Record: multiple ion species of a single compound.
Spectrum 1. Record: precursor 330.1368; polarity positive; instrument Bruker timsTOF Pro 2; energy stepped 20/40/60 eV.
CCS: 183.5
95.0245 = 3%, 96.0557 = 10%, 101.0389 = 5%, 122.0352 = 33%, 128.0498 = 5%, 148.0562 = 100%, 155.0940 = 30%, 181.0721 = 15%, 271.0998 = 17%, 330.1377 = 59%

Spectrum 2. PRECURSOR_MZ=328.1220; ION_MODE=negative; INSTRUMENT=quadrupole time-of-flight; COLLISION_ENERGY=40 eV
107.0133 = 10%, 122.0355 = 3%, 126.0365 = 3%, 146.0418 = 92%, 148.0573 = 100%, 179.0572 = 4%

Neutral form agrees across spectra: 329.1295 from 330.1368 as [M+H]+, 329.1293 from 328.1220 as [M-H]-.
Formula: C16H16FN5O2
Fragments: from the [M+H]+ precursor, 271.0998 C14H12FN4O+, 181.0721 C7H9N4O2+, 148.0562 C9H7FN+, 122.0352 C5H4N3O+, 96.0557 C4H6N3+
Smiles: CNC(=O)Cn1cc(NC(=O)Cc2c[nH]c3cc(F)ccc23)cn1
